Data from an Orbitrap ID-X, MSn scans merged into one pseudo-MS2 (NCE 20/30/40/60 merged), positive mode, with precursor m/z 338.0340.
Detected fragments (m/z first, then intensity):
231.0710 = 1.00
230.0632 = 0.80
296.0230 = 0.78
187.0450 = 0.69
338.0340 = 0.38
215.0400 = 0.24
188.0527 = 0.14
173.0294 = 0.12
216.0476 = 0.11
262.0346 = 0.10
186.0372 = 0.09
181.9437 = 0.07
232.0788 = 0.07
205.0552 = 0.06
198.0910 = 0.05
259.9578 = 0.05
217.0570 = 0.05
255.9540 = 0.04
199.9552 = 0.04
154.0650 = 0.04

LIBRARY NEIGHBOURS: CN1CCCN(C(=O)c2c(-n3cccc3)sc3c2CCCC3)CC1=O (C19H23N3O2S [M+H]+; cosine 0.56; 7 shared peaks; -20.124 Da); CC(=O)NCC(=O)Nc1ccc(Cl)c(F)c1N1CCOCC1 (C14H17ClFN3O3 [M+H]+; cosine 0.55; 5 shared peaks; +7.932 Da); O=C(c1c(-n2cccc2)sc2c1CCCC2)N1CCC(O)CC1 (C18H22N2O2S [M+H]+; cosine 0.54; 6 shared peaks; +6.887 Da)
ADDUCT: [M+H]+
FORMULA: C15H15NO2S3
CLASS: Anisoles
GROUPS: amide; methoxy; benzene ring
SMILES: COc1ccc2c(c1)N(C(C)=O)C(C)(C)c1ssc(=S)c1-2
